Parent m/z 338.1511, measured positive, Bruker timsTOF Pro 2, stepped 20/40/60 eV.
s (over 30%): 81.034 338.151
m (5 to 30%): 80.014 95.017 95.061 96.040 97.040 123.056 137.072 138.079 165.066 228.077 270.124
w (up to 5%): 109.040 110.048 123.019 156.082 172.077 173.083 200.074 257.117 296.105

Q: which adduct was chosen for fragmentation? [M+H]+
Formula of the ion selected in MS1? C19H20N3O3+
Fragment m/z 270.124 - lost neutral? C4H4O
Molecular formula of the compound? C19H19N3O3
Deduced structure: CCCn1nc(C(=O)N(Cc2ccco2)c2ccccc2)ccc1=O
